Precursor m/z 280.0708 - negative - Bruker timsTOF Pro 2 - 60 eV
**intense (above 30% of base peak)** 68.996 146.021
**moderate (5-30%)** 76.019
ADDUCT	[M-H]-
NEUTRAL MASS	281.0776
CANDIDATE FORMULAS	C13H10F3N3O (+1.7 ppm), C12H15ClF3NO (-4.8 ppm), C10H17ClFN3OS (+5.6 ppm), C15H11N3O3 (-7.0 ppm); 32 CHNOPSFCl formulas within 10 ppm
FORMULA	C13H10F3N3O
SMILES	c1cccc(CNC(=O)c2ccc(C(F)(F)F)nc2)n1
